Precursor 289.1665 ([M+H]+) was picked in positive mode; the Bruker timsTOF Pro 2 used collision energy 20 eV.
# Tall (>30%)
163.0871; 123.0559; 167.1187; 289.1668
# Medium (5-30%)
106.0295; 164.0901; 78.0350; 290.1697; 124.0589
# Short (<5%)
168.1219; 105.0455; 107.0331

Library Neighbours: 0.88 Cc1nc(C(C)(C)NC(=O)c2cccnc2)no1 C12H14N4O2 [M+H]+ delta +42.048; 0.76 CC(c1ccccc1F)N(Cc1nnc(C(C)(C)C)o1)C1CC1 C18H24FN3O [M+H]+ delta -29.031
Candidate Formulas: C12H21FN4O3 (-1.9 ppm), C15H20N4O2 (+2.1 ppm), C13H25N2O3P (-3.7 ppm), C8H17FN10O (+7.4 ppm), C12H24N4O2S (-9.6 ppm); 15 CHNOPSFCl formulas within 10 ppm
Formula: C15H20N4O2
Groups: amide, pyridine
Smiles: CC(C)(C)c1nc(C(C)(C)NC(=O)c2ccccn2)no1
